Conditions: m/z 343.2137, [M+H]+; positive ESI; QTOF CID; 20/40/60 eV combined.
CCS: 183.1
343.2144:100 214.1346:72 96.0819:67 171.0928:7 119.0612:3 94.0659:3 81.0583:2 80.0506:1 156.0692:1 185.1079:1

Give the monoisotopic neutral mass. 342.2056. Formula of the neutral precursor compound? C19H26N4O2. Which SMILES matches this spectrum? O=C(CCN1CCC(c2nc3ccccc3[nH]2)CC1)N1CCOCC1.
